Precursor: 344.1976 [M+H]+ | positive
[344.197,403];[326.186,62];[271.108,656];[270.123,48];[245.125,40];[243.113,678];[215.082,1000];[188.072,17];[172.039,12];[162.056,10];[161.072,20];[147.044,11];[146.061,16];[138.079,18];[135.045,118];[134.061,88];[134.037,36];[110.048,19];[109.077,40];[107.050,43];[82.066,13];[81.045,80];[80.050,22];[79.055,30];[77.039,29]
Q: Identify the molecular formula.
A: C19H25N3O3
Q: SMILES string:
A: Cc1ccc(OCc2nnc(C3CCC3)o2)c(C(=O)NCC(C)C)c1
Q: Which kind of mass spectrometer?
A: Bruker timsTOF Pro 2
Q: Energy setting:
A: 20/40/60 eV combined
Q: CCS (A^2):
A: 191.1
